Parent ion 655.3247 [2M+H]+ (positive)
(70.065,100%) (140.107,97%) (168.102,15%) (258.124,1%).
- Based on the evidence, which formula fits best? C18H21N3O3
- Elemental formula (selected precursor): C36H43N6O6+
- What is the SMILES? CC(C)C(=O)N1CCCC1C(=O)Nc1cccc(-c2ncco2)c1
- Which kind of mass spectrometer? Bruker timsTOF Pro 2
- Which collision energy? 60 eV
- Collision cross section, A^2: 242.9
